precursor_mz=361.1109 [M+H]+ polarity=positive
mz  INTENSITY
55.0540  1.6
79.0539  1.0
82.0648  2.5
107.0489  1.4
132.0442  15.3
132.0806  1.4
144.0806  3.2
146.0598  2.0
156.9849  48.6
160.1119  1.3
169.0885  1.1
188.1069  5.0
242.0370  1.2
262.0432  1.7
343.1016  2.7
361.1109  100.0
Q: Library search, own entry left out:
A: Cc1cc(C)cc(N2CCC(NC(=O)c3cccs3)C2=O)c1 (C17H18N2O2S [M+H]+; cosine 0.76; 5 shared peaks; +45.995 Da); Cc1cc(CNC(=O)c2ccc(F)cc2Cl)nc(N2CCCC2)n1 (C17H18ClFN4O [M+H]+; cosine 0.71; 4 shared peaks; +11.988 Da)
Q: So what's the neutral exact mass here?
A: 360.1041
Q: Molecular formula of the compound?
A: C19H18ClFN2O2
Q: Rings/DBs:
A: 11
Q: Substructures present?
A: amide, lactam, benzene ring, aryl fluoride, aryl chloride
Q: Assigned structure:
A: Cc1cc(NC(=O)c2c(F)cccc2Cl)ccc1N1CCCCC1=O
Q: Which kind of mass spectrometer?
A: Orbitrap ID-X
Q: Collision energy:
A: merged NCE 15/20/60
